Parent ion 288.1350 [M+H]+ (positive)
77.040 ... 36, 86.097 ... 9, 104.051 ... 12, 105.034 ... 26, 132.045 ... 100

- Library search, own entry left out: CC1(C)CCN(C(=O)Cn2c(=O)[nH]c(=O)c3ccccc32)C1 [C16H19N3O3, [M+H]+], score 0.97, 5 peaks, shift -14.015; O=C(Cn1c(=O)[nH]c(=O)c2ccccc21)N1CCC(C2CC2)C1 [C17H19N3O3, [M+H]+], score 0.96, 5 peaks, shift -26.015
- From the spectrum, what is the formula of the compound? C15H17N3O3
- What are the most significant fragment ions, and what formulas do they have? 86.097 C5H12N+; 77.040 C6H5+
- Structure, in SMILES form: CC1CCN(C(=O)Cn2c(=O)[nH]c(=O)c3ccccc32)C1
- Which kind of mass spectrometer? Bruker timsTOF Pro 2
- CE: 60 eV
- Collision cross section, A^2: 165.2
